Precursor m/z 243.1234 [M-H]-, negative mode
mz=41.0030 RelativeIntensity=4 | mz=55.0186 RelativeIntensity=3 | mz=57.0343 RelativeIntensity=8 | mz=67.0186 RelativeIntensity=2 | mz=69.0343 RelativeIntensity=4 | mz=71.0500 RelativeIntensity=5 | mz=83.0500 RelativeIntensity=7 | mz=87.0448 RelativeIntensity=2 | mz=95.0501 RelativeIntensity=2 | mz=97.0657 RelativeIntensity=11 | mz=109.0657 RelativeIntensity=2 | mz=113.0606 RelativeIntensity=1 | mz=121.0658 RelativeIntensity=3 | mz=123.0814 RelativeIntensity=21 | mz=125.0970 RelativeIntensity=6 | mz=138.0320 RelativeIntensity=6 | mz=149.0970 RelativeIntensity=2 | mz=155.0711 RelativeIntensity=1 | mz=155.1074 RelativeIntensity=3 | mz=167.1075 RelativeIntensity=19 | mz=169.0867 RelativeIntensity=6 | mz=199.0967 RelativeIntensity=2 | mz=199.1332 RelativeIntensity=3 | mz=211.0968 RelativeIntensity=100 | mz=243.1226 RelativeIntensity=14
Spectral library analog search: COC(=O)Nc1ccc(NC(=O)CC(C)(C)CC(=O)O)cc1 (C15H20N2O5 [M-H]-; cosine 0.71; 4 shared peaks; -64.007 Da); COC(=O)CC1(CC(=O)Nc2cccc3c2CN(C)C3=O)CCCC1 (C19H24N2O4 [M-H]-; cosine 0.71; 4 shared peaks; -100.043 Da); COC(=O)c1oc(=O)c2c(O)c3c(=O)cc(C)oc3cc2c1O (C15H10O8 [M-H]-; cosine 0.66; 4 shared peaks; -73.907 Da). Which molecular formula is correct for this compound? C12H20O5. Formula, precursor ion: C12H19O5-. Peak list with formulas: 211.0968 C11H15O4-, 167.1075 C10H15O2-, 123.0814 C8H11O-, 97.0657 C6H9O-, 57.0343 C3H5O-. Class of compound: Hydroxy acids and derivatives / Medium-chain hydroxy acids and derivatives. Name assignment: 8-hydroxy-3-methoxycarbonyl-2-methylidenenonanoic acid. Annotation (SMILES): C=C(C(=O)O)C(CCCCC(C)O)C(=O)OC. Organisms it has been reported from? Apiospora montagnei. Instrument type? Orbitrap ID-X, MSn scans merged into one pseudo-MS2. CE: NCE 20/30/40/60 merged.
